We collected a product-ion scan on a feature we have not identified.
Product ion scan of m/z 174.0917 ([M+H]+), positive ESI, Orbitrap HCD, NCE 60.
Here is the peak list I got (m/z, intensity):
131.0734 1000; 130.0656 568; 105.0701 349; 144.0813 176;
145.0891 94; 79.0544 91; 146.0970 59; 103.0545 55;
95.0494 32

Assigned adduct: [M+H]+. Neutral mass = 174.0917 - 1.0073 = 173.0844 Da.
Filtering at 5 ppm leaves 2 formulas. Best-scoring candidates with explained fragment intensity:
C11H11NO +2.1 ppm, 100%
C8H12FNO2 -4.5 ppm, 5%
Fragment-based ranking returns C11H11NO; error = +2.1 ppm, RDBE = 7.
Which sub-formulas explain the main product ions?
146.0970 C10H12N+, loss of carbon monoxide (CO)
145.0891 C10H11N+, loss of CHO
144.0813 C10H10N+, loss of formaldehyde (CH2O)
131.0734 C9H9N+, loss of C2H3O
130.0656 C9H8N+, loss of C2H4O; indolylmethyl (quinolinium)
Proposed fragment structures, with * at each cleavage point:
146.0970 *c1cn(C)c2c(C)cccc12
145.0891 *c1cn(C)c2c(C)cccc12
144.0813 *c1cn(C)c2c(C)cccc12
What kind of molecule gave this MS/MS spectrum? Indoles and derivatives
Solution: 1,7-dimethyl-1H-indole-3-carbaldehyde (C11H11NO), SMILES Cc1cccc2c(C=O)cn(C)c12.
